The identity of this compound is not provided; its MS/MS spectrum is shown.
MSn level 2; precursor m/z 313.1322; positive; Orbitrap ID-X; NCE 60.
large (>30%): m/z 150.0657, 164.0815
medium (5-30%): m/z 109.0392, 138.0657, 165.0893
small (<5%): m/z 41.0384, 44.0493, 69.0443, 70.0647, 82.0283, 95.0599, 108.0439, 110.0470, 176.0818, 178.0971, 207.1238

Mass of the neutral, [M+H]+ basis: 313.1322 - 1.0073 = 312.1249 Da
Elemental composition C13H20N4O3S (-2.2 ppm, RDBE 6), picked from 18 formulas within 5 ppm.
Fragment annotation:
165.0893 C8H11N3O+, loss of C5H10NO2S
164.0815 C8H10N3O+, loss of C5H11NO2S
150.0657 C7H8N3O+, loss of C6H13NO2S
138.0657 C6H8N3O+, loss of C7H13NO2S
109.0392 C5H5N2O+, loss of C8H16N2O2S
70.0647 C4H8N+, loss of C9H13N3O3S
69.0443 C3H5N2+, loss of C10H16N2O3S
Explained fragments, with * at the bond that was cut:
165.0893 *C1CN(c2nccc(OC)n2)C1
164.0815 *C1CN(c2nccc(OC)n2)C1
109.0392 *c1nccc(OC)n1
70.0647 *CC1CN(*)C1
The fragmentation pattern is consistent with COc1ccnc(N2CC(CN(C)S(=O)(=O)C3CC3)C2)n1, formula C13H20N4O3S.
